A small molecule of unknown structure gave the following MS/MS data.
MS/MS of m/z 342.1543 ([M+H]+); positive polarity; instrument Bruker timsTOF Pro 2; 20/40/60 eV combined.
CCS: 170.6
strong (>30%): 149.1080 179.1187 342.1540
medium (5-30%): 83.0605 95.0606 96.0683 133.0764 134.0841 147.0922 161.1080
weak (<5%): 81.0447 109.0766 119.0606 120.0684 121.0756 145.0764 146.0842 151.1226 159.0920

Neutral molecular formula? C15H18F3N5O. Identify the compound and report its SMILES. Cn1ccnc1C(Nc1nccc(C(F)(F)F)n1)C1CCOCC1.
